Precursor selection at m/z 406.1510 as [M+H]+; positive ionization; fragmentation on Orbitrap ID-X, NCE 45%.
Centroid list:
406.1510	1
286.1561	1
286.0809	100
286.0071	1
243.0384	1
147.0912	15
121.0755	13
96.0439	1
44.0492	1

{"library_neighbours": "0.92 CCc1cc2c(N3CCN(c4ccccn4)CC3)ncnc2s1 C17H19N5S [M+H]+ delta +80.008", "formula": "C22H20FN5S", "fragments": "286.0809 C15H13FN3S+, 147.0912 C9H11N2+, 121.0755 C7H9N2+", "smiles": "Cc1sc2ncnc(N3CCN(c4ccccn4)CC3)c2c1-c1ccc(F)cc1"}
